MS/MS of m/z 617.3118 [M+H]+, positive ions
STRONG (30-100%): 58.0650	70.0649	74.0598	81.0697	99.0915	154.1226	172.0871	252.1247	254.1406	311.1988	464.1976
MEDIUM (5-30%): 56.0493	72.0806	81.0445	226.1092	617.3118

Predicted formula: C33H41ClN8O2
Top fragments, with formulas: 254.1406 C14H16N5+; 252.1247 C14H14N5+; 154.1226 C9H16NO+
What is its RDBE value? 17
Which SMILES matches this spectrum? CCC(=O)NC1CCC(N2C(=O)N(c3ccccc3Cl)Cc3cnc(Nc4ccc(N5CCN(C)CC5)c(C)c4)nc32)CC1
Which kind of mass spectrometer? Orbitrap ID-X
Collision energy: merged NCE 20/45/60
